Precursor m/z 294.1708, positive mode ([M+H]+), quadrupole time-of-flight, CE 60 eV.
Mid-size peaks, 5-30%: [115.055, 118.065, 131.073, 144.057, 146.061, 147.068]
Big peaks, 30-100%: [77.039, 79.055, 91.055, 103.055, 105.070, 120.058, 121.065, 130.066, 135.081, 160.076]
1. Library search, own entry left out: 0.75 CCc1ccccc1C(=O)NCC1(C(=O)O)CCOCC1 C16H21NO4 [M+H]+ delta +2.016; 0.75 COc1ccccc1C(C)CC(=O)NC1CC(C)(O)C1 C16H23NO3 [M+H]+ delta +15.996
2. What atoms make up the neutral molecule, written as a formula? C16H23NO4
3. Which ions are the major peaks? 105.070 C8H9+; 103.055 C8H7+; 91.055 C7H7+
4. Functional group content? alcohol, methoxy, tertiary amine, benzene ring, morpholine
5. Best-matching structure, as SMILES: C1(c2cccc(OC)c2)CN(CC2(CO)COC2)CCO1
